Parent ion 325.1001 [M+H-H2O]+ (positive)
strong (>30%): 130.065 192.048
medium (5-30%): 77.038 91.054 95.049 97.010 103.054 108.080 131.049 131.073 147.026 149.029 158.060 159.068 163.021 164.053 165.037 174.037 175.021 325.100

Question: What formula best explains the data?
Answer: C18H18N2O3S
Question: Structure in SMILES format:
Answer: Cc1ccccc1NC(=O)NCC(O)c1ccc(-c2ccco2)s1
Question: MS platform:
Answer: Orbitrap ID-X, MSn scans merged into one pseudo-MS2
Question: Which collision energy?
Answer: stepped or merged NCE 15/20/30/40/60
